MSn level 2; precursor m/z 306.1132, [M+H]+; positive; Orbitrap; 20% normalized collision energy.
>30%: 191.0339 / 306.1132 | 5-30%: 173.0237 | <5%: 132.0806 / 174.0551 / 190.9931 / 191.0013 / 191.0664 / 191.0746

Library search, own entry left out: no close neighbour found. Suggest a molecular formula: C19H15NO3. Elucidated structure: O=C(c1cc2ccccc2c(=O)o1)N1CCCc2ccccc21. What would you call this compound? 3-(3,4-dihydroquinolin-1(2H)-ylcarbonyl)-1H-isochromen-1-one.
